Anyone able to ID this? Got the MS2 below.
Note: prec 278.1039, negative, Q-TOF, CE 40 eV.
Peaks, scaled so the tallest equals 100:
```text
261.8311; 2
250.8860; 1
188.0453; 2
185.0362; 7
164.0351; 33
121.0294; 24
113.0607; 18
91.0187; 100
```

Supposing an [M-H]- ion, M works out to 278.1039 + 1.0073 = 279.1112 Da.
17 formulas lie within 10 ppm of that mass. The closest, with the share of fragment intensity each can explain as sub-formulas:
C14H17NO5 +1.8 ppm, 94%
C12H19F2NO2S +2.6 ppm, 94%
C8H18N5O4P +5.5 ppm, 80%
C12H14FN5O2 -7.1 ppm, 76%
C13H18N3O2P -8.9 ppm, 80%
Equal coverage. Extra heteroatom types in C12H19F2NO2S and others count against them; C14H17NO5 stands (+1.8 ppm, RDBE 7).
Which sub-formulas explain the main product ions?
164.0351 C8H6NO3-, loss of C6H10O2
121.0294 C7H5O2-, loss of C7H11NO3
113.0607 C6H9O2-, loss of C8H7NO3
91.0187 C6H3O-, loss of C8H13NO4
Identified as 3-[(1,3-dioxaindan-4-yl)formamido]-3-methylpentanoic acid (C14H17NO5); SMILES: CCC(C)(CC(=O)O)NC(=O)c1cccc2c1OCO2
